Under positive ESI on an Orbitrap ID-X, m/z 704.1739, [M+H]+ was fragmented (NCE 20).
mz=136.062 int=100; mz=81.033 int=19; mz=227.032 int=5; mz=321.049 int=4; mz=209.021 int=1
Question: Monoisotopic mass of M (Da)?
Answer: 703.1673
Question: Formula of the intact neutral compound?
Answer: C25H34N7O13PS
Question: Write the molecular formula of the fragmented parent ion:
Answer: C25H35N7O13PS+
Question: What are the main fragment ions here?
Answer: 136.062 C5H6N5+, 81.033 C5H5O+
Question: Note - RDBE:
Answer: 13
Question: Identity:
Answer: Inarigivir soproxil
Question: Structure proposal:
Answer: n1(C2CC(O)C(COP(=O)(OC3C(CO)OC(n4ccc(=O)[nH]c4=O)C3OC)SCOC(=O)OC(C)C)O2)cnc2c(N)ncnc21
